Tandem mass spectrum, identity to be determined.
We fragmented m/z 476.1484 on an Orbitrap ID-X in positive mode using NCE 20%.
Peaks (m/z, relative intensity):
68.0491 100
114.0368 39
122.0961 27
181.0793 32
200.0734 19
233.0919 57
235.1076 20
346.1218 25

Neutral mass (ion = [M+H]+): 476.1484 - 1.0073 = 475.1411 Da.
Formula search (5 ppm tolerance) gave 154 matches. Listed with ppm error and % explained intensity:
C20H27F2N3O4S2 0.0 ppm, 100%
C22H25N3O7S -0.4 ppm, 100%
C23H24ClF2N5S +0.5 ppm, 100%
Equal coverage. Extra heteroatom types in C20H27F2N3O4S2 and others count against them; C22H25N3O7S stands (-0.4 ppm, RDBE 12).
Observed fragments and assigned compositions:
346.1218 C17H20N3O3S+, loss of C5H6O4
235.1076 C12H15N2O3+, loss of C10H11NO4S
233.0919 C12H13N2O3+, loss of C10H13NO4S
181.0793 C9H13N2S+, loss of C13H13NO7
122.0961 C8H12N+, loss of C14H14N2O7S
114.0368 C5H8NS+, loss of C17H18N2O7
68.0491 C4H6N+, loss of C18H20N2O7S
Assign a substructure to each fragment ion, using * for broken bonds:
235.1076 *C1CNC(C(=O)Nc2cccc(C(=O)O)c2)C1
233.0919 *C1CNC(C(=O)Nc2cccc(C(=O)O)c2)C1
68.0491 *C1CNC(*)C1
Identified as Ertapenem (C22H25N3O7S); SMILES: CC(O)C1C(=O)N2C(C(=O)O)=C(SC3CNC(C(=O)Nc4cccc(C(=O)O)c4)C3)C(C)C12
Q: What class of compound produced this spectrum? Lactams / Beta lactams
